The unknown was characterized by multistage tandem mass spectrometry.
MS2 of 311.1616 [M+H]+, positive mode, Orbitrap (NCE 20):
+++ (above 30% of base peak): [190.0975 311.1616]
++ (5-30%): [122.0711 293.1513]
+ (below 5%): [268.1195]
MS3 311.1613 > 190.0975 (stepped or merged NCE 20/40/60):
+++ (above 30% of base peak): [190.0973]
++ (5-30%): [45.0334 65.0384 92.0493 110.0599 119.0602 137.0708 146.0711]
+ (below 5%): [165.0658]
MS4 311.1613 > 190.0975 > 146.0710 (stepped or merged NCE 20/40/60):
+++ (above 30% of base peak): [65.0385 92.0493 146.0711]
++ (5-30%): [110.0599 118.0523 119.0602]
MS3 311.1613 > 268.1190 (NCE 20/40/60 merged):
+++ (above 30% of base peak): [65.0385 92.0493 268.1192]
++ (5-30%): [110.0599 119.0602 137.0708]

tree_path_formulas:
C16H19N6O+ -(C6H7N3)-> C10H12N3O+ -(C2H4O)-> C8H8N3+
C16H19N6O+ -(C2H5N)-> C14H14N5O+
Elemental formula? C16H18N6O
Annotated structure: O=C(c1cc(C2CC2)ncn1)N1CCN(c2ncccn2)CC1
